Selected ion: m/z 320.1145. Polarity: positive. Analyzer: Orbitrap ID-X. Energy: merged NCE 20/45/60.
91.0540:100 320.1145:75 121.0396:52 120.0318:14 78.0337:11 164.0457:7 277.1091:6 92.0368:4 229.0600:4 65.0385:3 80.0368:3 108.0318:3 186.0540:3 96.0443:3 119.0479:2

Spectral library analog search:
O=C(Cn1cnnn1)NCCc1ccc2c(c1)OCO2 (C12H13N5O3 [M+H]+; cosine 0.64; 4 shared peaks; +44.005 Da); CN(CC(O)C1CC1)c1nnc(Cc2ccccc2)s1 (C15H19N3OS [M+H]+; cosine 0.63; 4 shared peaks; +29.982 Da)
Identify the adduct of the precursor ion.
[M+H]+
Neutral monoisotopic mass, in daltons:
319.1069
Candidate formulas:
C10H18F4N3O2P (-0.2 ppm), C17H13N5O2 (+0.9 ppm), C11H20F3NO4S (+2.2 ppm); 26 CHNOPSFCl formulas within 5 ppm
Based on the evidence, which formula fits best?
C17H13N5O2
Fragmentation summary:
229.0600 C10H7N5O2+, 164.0457 C7H6N3O2+, 91.0540 C7H7+
Do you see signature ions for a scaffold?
91.0540 = benzyl/tropylium
Which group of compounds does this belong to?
Organic oxygen compounds > Organooxygen compounds > Ethers
Any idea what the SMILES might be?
c1cccc(Cn2cc(Oc3nc(=O)c4ccncc4[nH]3)cn2)c1
